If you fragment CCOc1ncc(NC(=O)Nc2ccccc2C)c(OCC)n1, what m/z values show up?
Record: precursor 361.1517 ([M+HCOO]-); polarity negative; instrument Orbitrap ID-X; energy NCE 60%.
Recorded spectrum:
mz = [154.0613, 153.0535, 126.0301, 124.0145, 106.0655, 44.9976, 41.9981, 125.0223]
abundance = [100, 82, 78, 77, 69, 22, 6, 3]
label = ["C6H8N3O2-", "C6H7N3O2-", "", "", "C7H8N-", "", "CNO-", ""]
